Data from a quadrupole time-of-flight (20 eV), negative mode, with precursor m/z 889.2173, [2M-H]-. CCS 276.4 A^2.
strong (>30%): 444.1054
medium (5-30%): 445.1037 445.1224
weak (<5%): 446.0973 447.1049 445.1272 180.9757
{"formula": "C21H23N3O4S2", "fragments": "444.1054 C21H22N3O4S2-", "smiles": "COc1ccc(CCNC(=O)CSc2nc3sc4c(c3c(=O)[nH]2)CCC4)cc1OC"}
